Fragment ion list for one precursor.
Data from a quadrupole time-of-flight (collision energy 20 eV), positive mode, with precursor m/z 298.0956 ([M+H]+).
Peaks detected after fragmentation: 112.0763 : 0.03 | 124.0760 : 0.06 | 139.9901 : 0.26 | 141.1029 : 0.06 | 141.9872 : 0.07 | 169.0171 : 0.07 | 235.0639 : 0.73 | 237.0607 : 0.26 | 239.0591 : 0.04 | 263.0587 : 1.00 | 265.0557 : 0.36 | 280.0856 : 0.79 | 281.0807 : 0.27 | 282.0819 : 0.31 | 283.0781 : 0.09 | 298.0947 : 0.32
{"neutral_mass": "297.0880", "fragments": "280.0856 C13H15ClN3O2+, 263.0587 C13H12ClN2O2+, 235.0639 C12H12ClN2O+, 169.0171 C7H6ClN2O+, 139.9901 C6H3ClNO+", "formula": "C13H16ClN3O3", "rdbe": "7", "smiles": "NC(=O)CC1(O)CCCN(C(=O)c2cncc(Cl)c2)C1"}
